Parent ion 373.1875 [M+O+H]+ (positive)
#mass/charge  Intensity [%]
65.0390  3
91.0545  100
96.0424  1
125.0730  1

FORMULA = C19H24N4O3
FRAGMENTS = 91.0545 C7H7+; 65.0390 C5H5+
SMILES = N(C(=O)C(=O)N(C)Cc1cc(C)on1)C1CCN(Cc2ccccc2)C1
INSTRUMENT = Bruker timsTOF Pro 2
COLLISION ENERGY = 60 eV
CCS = 188.1
